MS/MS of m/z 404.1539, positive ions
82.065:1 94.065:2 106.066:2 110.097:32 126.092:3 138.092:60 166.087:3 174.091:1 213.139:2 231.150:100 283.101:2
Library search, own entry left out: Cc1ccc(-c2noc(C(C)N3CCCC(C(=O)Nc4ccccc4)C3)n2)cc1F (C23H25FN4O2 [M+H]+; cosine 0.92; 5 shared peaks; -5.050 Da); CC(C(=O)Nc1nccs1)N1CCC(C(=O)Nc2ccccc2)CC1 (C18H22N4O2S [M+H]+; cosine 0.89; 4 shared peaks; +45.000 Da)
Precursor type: [M+H]+
Anyone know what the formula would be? C21H23ClFN3O2
Write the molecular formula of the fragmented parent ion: C21H24ClFN3O2+
Major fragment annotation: 166.087 C9H12NO2+; 126.092 C7H12NO+; 110.097 C7H12N+
Which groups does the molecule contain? amide; tertiary amine; benzene ring; piperidine; aryl fluoride; aryl chloride
Translate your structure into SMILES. CC(C(=O)Nc1ccc(F)cc1Cl)N1CCC(C(=O)Nc2ccccc2)CC1
Instrument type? Bruker timsTOF Pro 2
CE: 40 eV
CCS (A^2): 202.9
